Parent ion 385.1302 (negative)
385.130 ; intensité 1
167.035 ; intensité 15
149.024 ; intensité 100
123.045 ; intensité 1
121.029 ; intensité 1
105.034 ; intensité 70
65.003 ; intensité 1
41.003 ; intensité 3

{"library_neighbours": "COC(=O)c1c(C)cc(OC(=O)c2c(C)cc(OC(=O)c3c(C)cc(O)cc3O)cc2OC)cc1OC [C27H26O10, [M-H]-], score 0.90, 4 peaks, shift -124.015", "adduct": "[M-H]-", "formula": "C21H22O7", "fragments": "167.035 C8H7O4-, 149.024 C8H5O3-, 105.034 C7H5O-", "instrument": "Orbitrap ID-X", "collision_energy": "stepped or merged NCE 15/20/60"}
